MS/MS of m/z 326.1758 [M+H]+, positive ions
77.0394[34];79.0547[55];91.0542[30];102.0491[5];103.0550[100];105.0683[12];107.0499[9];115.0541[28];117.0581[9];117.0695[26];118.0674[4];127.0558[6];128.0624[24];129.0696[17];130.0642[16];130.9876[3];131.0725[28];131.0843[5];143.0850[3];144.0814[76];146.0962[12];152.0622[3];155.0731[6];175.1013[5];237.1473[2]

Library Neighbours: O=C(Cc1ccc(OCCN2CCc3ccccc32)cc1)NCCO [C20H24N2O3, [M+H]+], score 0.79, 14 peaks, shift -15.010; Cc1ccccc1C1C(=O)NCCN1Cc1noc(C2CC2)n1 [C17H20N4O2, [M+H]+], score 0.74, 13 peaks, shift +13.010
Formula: C20H23NO3
Diagnostic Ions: 91.0542 = benzyl/tropylium; 77.0394 = phenyl
Rdbe: 10
Groups: amide, alcohol, benzene ring, morpholine
Smiles: c1cccc(C(CO)C(=O)N2CCOC(C)(c3ccccc3)C2)c1
Instrument: Bruker timsTOF Pro 2
Collision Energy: 60 eV
Ccs: 174.2
